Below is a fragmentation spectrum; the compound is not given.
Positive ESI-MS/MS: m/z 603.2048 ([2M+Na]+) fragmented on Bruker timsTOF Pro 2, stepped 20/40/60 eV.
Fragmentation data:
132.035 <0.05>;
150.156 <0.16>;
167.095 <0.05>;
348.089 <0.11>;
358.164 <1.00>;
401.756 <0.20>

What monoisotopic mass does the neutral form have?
290.1067
Elemental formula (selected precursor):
C30H30F2N4NaO6+
Q: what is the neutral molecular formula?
C15H15FN2O3
How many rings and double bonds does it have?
9
Detected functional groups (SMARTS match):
amide; methoxy; benzene ring; pyridine; aryl fluoride
Structural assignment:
COc1ccc(C(=O)Nc2ccc(OC)nc2C)c(F)c1
